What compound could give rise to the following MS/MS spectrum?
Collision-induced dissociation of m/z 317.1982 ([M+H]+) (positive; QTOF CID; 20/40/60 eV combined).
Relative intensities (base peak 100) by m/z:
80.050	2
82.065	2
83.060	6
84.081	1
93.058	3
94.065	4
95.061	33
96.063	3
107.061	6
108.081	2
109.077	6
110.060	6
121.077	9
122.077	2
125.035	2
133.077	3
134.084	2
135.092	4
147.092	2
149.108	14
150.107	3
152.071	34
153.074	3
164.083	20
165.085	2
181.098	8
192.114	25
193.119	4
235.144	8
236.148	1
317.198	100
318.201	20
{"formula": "C17H24N4O2", "smiles": "Cc1n[nH]cc1C1CCN(C(=O)c2cc(C(C)(C)C)on2)CC1"}
